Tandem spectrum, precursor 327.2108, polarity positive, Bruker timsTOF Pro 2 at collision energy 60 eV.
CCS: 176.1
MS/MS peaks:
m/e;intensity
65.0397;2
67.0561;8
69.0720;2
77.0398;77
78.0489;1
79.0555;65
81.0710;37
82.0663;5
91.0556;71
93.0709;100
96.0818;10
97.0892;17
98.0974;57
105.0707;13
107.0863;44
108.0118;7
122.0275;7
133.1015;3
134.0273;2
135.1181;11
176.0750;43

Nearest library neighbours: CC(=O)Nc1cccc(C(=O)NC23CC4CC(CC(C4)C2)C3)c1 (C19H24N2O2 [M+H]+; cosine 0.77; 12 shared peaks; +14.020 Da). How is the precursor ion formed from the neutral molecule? [M+H]+. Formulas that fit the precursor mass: C25H26 (+0.2 ppm), C17H30N2O2S (+2.2 ppm), C12H31ClN6S (+4.8 ppm); 24 CHNOPSFCl formulas within 10 ppm. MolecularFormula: C17H30N2O2S. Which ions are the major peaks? 176.0750 C7H14NO2S+, 107.0863 C8H11+, 98.0974 C6H12N+, 93.0709 C7H9+, 91.0556 C7H7+, 81.0710 C6H9+, 79.0555 C6H7+, 77.0398 C6H5+. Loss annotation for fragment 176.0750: C10H17N. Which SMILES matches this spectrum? CS(=O)(=O)N1CCC(CNC2CC3CC2C2CCCC32)CC1. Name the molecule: N-[(1-methanesulfonylpiperidin-4-yl)methyl]tricyclo[5.2.1.0,2,6]decan-8-amine.
